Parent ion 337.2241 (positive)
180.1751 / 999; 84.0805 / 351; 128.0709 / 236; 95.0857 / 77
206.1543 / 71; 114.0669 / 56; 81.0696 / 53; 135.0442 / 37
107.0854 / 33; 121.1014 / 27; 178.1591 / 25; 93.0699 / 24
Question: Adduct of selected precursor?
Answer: [M+H]+
Question: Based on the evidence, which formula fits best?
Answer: C17H28N4O3
Question: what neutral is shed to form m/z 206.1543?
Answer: C4H9N3O2
Question: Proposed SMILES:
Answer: C1CC(C)CC(C2CCCCN2C(=O)NCc2nonc2C)C1O
Question: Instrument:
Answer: Bruker timsTOF Pro 2
Question: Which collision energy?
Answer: 40 eV
Question: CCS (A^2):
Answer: 182.5
